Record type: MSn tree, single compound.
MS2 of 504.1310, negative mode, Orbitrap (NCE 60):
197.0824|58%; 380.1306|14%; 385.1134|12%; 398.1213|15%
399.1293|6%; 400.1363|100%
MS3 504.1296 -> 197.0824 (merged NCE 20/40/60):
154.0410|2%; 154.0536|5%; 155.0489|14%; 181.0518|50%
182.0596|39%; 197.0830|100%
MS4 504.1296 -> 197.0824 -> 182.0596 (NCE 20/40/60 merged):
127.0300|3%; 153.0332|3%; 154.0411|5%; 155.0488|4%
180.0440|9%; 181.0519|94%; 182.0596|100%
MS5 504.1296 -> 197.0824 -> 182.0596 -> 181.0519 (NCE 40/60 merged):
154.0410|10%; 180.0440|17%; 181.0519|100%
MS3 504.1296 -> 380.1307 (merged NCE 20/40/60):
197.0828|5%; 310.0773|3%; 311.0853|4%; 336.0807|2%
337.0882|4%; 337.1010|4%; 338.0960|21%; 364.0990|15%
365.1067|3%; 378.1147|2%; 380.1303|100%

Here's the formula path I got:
C26H20F2N5O2S- -(C3H5FO2S)-> C23H15FN5-
ADDUCT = [M-H]-
FORMULA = C26H21F2N5O2S
SMILES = Cn1cc(-c2ccc3c(c2)ncn3-c2cc(NS(=O)(=O)C3CC3)cc(-c3ccc(F)cc3F)c2)cn1
